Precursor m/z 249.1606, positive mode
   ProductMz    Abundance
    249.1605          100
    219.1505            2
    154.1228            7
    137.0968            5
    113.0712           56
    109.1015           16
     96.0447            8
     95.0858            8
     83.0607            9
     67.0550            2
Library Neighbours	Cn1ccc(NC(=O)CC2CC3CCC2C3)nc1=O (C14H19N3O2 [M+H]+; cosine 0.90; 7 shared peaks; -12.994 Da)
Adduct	[M+H]+
Formula	C14H20N2O2
Precursor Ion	C14H21N2O2+
Fragments	113.0712 C5H9N2O+; 109.1015 C8H13+; 83.0607 C4H7N2+
Smiles	C1CC(c2noc(CC3CC4CCC3C4)n2)CO1
Instrument	Bruker timsTOF Pro 2
Collision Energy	20 eV
Ccs	158.6
